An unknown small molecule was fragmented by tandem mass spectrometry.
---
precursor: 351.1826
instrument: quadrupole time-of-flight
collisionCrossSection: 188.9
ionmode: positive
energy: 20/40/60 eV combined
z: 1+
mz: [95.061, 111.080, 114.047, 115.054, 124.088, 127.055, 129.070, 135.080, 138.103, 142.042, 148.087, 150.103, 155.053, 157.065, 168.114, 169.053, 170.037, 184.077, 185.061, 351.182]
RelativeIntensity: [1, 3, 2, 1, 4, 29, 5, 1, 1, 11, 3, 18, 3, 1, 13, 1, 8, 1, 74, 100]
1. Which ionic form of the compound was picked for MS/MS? [M+H]+
2. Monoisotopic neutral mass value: 350.1743
3. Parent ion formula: C20H23N4O2+
4. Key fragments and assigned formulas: 185.061 C12H9O2+, 150.103 C8H12N3+, 127.055 C10H7+
5. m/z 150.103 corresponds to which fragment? C8H12N3+
6. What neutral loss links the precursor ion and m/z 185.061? C8H14N4
7. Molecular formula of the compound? C20H22N4O2
8. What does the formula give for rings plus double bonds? 12
9. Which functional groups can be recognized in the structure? amide; methoxy; benzene ring
10. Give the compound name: N-{3-ethyl-5H,6H,7H,8H-[1,2,4]triazolo[4,3-a]pyridin-6-yl}-3-methoxynaphthalene-2-carboxamide
11. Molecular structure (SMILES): CCc1nnc2n1CC(NC(=O)c1cc3ccccc3cc1OC)CC2
